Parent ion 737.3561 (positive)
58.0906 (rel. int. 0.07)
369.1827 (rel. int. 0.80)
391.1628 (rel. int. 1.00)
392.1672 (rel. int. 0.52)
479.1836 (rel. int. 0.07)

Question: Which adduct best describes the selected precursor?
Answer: [2M+H]+
Question: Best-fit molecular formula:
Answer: C21H24N2O4
Question: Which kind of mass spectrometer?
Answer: Bruker timsTOF Pro 2
Question: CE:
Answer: 20 eV
Question: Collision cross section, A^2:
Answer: 271.1
